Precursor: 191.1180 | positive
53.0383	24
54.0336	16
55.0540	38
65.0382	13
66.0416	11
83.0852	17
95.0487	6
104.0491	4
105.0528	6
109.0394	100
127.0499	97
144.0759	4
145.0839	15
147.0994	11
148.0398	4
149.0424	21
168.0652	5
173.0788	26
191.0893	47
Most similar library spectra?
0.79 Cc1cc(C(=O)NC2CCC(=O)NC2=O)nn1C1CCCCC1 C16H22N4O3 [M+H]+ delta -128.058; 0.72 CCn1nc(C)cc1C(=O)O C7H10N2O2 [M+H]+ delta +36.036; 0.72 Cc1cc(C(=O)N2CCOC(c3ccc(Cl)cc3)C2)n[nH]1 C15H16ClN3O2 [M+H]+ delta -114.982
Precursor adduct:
[M+H-H2O]+
Determine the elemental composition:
C11H16N2O2
Ion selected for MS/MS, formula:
C11H15N2O+
Peak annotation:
109.0394 C5H5N2O+; 104.0491 C7H6N+; 83.0852 C6H11+; 55.0540 C4H7+; 53.0383 C4H5+
SMILES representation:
Cc1cc(C(=O)O)nn1C1CCCCC1
Assigned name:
1-cyclohexyl-5-methyl-1H-pyrazole-3-carboxylic acid
MS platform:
Orbitrap ID-X
Which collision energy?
stepped or merged NCE 20/30/60
